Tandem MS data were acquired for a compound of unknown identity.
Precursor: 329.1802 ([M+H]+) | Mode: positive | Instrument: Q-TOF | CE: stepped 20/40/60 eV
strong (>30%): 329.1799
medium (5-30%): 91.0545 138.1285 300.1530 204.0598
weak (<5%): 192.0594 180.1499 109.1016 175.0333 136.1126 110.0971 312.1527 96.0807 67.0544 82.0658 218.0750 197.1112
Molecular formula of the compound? C18H24N4S. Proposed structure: c1ccc(Cc2nnc(N3CCCC(C4CCNC4)C3)s2)cc1. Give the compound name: 1-(5-benzyl-1,3,4-thiadiazol-2-yl)-3-(pyrrolidin-3-yl)piperidine.
